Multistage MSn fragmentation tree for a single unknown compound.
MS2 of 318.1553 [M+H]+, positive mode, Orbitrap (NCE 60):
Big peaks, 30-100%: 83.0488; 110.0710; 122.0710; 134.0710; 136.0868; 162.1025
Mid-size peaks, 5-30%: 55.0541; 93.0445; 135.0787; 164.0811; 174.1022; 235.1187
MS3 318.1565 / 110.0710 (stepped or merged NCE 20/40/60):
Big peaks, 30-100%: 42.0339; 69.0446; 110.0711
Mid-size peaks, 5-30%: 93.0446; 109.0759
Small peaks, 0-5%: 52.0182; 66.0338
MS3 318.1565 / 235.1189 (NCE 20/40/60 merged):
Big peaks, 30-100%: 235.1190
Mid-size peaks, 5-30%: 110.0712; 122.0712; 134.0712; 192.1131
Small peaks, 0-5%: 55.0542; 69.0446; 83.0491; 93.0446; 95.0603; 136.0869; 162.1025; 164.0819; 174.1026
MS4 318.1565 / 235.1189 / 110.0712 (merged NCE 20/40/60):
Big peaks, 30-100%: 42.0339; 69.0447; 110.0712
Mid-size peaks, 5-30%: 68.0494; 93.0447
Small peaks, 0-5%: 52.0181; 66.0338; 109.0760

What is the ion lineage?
C15H20N5O3+, minus C10H12N2O3 gives C5H8N3+
C15H20N5O3+, minus C4H5NO gives C11H15N4O2+, minus C6H7NO2 gives C5H8N3+
So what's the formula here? C15H19N5O3. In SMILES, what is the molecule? c1c(C(=O)NC2CCOCC2Nc2ccnc(C)n2)noc1C.
